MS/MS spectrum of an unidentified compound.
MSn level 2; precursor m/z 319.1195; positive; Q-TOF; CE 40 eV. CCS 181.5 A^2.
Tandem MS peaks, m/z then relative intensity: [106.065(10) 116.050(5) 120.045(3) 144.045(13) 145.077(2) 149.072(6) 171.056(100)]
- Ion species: [M+H]+
- Monoisotopic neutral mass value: 318.1117
- Precursor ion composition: C18H15N4O2+
- What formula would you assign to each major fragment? 171.056 C10H7N2O+; 144.045 C9H6NO+; 106.065 C7H8N+
- Any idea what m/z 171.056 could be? C10H7N2O+
- Neutral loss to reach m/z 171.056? C8H8N2O
- What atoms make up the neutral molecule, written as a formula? C18H14N4O2
- Unsaturation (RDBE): 14
- What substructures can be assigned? amide; lactam; benzene ring; pyrazole
- Translate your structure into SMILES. O=C1NCc2ccc(NC(=O)c3c[nH]nc3-c3ccccc3)cc21
